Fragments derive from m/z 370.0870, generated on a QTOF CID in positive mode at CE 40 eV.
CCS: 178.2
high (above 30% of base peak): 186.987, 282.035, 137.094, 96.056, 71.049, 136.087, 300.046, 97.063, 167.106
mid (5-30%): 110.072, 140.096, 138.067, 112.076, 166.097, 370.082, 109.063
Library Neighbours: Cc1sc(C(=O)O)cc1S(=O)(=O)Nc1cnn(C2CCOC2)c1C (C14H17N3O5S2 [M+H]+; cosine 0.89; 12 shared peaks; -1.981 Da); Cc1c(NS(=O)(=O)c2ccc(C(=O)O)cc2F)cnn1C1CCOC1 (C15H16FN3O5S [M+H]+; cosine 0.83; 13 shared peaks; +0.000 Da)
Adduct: [M+H]+
Candidate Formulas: C15H16FN3O5S (+0.7 ppm), C15H11N7O5 (-6.6 ppm), C13H20ClNO9 (-8.0 ppm), C22H7N7 (+9.3 ppm); 134 CHNOPSFCl formulas within 10 ppm
Formula: C15H16FN3O5S
Smiles: Cc1c(NS(=O)(=O)c2cc(F)cc(C(=O)O)c2)cnn1C1CCOC1
